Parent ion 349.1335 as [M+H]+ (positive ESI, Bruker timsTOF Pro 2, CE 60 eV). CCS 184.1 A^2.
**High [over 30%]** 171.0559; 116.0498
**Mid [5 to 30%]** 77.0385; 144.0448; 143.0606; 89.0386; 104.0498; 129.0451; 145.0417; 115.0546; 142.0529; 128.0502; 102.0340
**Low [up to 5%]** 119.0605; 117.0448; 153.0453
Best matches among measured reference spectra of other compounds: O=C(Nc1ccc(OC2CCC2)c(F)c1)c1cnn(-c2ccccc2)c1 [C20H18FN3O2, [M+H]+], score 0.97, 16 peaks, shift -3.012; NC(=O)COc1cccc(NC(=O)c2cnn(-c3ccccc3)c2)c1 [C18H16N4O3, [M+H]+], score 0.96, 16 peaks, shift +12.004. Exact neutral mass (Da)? 348.1256. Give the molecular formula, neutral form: C16H20N4O3S. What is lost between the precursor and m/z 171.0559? C6H14N2O2S. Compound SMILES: CS(=O)(=O)NC1CCN(C(=O)c2cnn(-c3ccccc3)c2)CC1.
